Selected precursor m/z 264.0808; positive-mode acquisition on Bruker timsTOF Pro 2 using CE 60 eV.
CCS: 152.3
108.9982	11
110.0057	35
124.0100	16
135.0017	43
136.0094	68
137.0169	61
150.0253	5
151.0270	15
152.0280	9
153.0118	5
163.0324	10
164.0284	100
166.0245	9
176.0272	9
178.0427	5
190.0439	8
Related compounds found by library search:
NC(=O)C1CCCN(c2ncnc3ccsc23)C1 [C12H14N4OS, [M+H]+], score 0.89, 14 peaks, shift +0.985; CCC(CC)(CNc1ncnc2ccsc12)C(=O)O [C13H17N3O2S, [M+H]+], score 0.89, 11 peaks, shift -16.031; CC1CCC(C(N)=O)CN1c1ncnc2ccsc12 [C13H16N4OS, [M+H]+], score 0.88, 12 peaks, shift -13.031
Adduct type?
[M+H]+
Formula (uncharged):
C12H13N3O2S
Neutral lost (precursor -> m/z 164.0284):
C5H8O2
What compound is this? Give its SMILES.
c1nc(N2CCCC(C(=O)O)C2)c2sccc2n1
Name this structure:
1-{thieno[3,2-d]pyrimidin-4-yl}piperidine-3-carboxylic acid
